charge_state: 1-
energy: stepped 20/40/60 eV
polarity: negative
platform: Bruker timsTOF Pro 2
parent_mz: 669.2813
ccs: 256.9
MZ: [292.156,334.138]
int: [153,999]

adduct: [2M-H]-
formula: C17H19F2N3O2
